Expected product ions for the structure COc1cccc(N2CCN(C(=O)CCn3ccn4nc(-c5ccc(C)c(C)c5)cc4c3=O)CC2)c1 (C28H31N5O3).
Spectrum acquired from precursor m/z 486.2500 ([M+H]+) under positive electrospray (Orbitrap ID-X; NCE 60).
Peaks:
(55.0178;0.157) | (124.0755;0.046) | (150.0913;0.066) | (162.0914;0.051) | (193.1335;0.149) | (204.1019;0.092) | (240.1131;1.000) | (252.1131;0.115)
